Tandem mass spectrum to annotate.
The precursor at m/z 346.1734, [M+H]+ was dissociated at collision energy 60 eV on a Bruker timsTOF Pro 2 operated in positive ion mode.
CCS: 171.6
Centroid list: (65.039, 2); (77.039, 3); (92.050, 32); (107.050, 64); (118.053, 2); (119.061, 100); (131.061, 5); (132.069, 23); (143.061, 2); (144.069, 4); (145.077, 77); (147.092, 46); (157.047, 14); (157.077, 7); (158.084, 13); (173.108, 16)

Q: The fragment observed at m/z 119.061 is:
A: C7H7N2+
Q: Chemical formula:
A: C19H21F2N3O
Q: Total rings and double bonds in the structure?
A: 10
Q: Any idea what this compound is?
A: {[4-(difluoromethoxy)phenyl]methyl}[1-(1-ethyl-1H-1,3-benzodiazol-2-yl)ethyl]amine
Q: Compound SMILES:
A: CCn1c(C(C)NCc2ccc(OC(F)F)cc2)nc2ccccc21
